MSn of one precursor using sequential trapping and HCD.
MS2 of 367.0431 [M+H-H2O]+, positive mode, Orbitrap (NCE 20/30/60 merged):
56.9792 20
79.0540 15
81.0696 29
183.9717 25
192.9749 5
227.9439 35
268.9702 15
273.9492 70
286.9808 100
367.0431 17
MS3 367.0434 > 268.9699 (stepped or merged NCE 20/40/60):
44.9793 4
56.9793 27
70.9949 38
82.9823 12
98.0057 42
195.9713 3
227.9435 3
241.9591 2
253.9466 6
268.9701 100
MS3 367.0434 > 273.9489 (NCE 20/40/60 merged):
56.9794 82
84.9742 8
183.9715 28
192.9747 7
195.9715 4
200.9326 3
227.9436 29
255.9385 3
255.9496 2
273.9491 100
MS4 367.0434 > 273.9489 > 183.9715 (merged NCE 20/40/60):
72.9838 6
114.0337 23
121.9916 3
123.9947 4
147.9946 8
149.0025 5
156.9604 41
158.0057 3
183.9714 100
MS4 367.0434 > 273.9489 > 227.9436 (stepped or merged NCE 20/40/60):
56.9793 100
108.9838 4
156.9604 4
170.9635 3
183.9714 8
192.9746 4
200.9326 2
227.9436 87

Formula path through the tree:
C17H17Cl2N2OS+ -(C6H10O)-> C11H7Cl2N2S+
1. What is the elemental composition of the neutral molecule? C17H18Cl2N2O2S
2. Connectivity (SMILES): OC1(CN(C)C(=O)c2csc(-c3ccc(Cl)cc3Cl)n2)CCCC1
